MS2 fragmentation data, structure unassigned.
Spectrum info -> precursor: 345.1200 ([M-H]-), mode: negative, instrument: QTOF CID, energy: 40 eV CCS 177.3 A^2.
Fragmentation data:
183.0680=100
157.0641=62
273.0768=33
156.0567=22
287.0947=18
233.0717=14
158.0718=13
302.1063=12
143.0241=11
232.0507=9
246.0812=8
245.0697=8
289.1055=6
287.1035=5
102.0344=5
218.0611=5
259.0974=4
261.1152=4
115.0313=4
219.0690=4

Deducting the [M-H]- adduct from the precursor gives 345.1200 + 1.0073 = 346.1273 Da.
Searched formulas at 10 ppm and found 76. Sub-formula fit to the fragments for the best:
C14H20F2N4O2S -0.7 ppm, 84%
C12H14F4N8 -1.4 ppm, 92%
C17H14N8O -5.1 ppm, 99%
Final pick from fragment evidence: C17H14N8O, at -5.1 ppm, RDBE 15.
Subformula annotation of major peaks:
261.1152 C16H13N4-, loss of CN4O
259.0974 C16H11N4-, loss of CH2N4O
183.0680 C10H7N4-, loss of C7H6N4O
158.0718 C9H8N3-, loss of C8H5N5O
156.0567 C9H6N3-, loss of C8H7N5O
102.0344 C7H4N-, loss of C10H9N7O
Matched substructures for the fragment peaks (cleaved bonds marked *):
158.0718 *c1cccc(-c2n[nH]c(C)n2)c1
156.0567 *c1cccc(-c2n[nH]c(C)n2)c1
Compound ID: 3-(5-methyl-1H-1,2,4-triazol-3-yl)-N-[3-(1H-1,2,3,4-tetrazol-5-yl)phenyl]benzamide; molecular formula C17H14N8O; SMILES Cc1nc(-c2cccc(C(=O)Nc3cccc(-c4nnn[nH]4)c3)c2)n[nH]1
